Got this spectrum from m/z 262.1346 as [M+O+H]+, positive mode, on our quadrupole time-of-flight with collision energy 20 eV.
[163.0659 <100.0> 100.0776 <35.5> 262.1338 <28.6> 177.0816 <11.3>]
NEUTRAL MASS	245.1328
FORMULA	C14H16FN3
FRAGMENTS	177.0816 C10H10FN2+, 163.0659 C9H8FN2+
GROUPS	secondary amine, benzene ring, piperidine, imidazole, aryl fluoride
SMILES	Fc1cccc(-c2c[nH]c(C3CCCCN3)n2)c1
NAME	2-[4-(3-fluorophenyl)-1H-imidazol-2-yl]piperidine
